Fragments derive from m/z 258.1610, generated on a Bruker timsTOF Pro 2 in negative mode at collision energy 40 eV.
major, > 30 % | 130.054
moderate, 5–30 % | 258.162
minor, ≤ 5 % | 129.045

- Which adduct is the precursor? [M-H]-
- Exact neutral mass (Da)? 259.1685
- Write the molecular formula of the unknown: C15H21N3O
- Main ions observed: 130.054 C8H6N2-
- For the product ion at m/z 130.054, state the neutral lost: C7H14NO
- Sum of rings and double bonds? 7
- Best-matching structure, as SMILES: OCC1CCC(NCc2ccc3[nH]cnc3c2)CC1
